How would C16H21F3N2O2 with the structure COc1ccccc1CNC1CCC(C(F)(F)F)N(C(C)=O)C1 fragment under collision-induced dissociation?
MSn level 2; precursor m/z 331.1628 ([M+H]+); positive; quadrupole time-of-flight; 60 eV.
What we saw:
strong (>30%): 91.055 [C7H7+]
medium (5-30%): 121.065 [C8H9O+]
weak (<5%): 93.070
